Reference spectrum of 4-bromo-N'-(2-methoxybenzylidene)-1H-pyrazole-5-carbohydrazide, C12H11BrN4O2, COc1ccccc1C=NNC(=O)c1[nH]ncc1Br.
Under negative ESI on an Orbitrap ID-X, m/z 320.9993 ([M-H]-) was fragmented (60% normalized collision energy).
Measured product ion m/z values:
mass	Relative intensity
41.9980	315
65.0138	149
78.9182	626
116.9213	74
117.0452	124
117.9292	116
144.9399	999
